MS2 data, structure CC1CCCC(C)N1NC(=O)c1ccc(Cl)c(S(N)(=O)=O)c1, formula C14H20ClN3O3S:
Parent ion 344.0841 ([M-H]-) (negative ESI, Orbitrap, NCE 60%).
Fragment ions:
41.998   223, 61.970   35, 63.962   45
77.965   999, 78.973   61, 79.981   118
105.021   64, 125.003   29, 126.011   29
131.024   115, 132.032   39, 152.988   44
155.004   32, 167.001   69, 188.965   214
189.973   23
